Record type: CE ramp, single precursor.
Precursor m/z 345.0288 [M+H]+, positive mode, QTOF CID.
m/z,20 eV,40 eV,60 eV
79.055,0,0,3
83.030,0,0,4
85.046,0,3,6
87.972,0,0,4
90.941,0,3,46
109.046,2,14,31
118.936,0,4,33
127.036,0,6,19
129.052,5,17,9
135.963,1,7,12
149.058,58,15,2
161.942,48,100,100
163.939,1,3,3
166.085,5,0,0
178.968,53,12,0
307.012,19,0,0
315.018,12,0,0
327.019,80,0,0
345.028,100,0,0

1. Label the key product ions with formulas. 327.019 C11H11ClF3N2O2S+; 315.018 C10H11ClF3N2O2S+; 149.058 C7H8F3+; 127.036 C4H6F3O+
2. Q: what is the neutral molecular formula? C11H12ClF3N2O3S
3. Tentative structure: O=C(NC(CC1CCCO1)C(F)(F)F)c1snc(O)c1Cl
